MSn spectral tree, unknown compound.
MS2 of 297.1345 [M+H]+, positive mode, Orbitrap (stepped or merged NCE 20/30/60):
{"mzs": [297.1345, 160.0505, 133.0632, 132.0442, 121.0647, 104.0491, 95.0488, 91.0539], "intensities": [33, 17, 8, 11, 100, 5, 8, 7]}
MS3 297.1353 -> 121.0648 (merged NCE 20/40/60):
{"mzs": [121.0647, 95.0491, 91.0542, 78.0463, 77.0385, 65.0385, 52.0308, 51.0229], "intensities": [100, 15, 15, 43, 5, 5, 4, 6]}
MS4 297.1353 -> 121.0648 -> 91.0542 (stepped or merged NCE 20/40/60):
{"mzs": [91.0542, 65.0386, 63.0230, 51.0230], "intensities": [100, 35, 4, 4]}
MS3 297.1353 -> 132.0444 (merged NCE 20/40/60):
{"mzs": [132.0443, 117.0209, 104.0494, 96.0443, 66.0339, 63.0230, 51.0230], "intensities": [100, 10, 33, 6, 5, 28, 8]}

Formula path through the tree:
C16H17N4O2+ -(C8H8N4O)-> C8H9O+ -(CH2O)-> C7H7+
C16H17N4O2+ -(C8H11N3O)-> C8H6NO+
FORMULA: C16H16N4O2
SMILES: COc1ccc(CNC(=O)c2ccc3c(c2)nnn3C)cc1
NAME: N-[(4-METHOXYPHENYL)METHYL]-1-METHYL-1H-1,2,3-BENZOTRIAZOLE-5-CARBOXAMIDE
